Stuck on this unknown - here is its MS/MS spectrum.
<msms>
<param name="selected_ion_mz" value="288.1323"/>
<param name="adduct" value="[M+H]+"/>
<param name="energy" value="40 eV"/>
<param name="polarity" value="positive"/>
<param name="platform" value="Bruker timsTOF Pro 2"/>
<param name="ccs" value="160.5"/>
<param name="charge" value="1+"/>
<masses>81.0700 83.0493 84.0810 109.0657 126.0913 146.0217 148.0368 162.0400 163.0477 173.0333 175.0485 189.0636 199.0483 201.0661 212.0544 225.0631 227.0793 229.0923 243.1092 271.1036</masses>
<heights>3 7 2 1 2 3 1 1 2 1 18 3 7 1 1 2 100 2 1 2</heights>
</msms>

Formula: C13H16F3N3O
Name: 2-{1-[4-(trifluoromethyl)pyridin-2-yl]piperidin-4-yl}acetamide
Smiles: NC(=O)CC1CCN(c2cc(C(F)(F)F)ccn2)CC1
